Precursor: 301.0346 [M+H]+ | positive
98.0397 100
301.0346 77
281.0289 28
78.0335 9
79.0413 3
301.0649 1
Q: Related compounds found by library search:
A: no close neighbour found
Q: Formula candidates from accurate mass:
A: C13H8ClF3N2O (-1.3 ppm), C9H14Cl2N2O5 (-2.2 ppm), C14H6F2N4S (-2.7 ppm), C15H12Cl2F2 (-3.6 ppm); 33 CHNOPSFCl formulas within 5 ppm
Q: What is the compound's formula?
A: C13H8ClF3N2O
Q: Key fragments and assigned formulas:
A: 281.0289 C13H8ClF2N2O+; 78.0335 C5H4N+
Q: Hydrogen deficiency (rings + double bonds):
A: 9
Q: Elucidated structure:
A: O=C(Nc1cc(Cl)ccc1C(F)(F)F)c1ccncc1
Q: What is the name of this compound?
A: N-[5-chloro-2-(trifluoromethyl)phenyl]isonicotinamide
Q: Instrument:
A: Orbitrap ID-X
Q: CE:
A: stepped or merged NCE 20/45/60
